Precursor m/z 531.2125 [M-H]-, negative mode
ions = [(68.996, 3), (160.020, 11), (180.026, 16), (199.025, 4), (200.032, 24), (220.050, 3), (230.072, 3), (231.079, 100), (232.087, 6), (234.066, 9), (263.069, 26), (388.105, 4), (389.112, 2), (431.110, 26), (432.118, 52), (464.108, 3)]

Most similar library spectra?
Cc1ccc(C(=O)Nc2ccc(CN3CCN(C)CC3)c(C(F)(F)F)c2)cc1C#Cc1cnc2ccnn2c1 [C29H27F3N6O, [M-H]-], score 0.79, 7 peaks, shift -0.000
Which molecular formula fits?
C29H27F3N6O
Precursor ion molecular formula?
C29H26F3N6O-
How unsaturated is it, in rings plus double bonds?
18
Annotation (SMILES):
Cc1ccc(C(=O)Nc2ccc(CN3CCN(C)CC3)c(C(F)(F)F)c2)cc1C#Cc1cnc2[nH]ncc2c1
Instrument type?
Orbitrap ID-X
CE:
NCE 60%
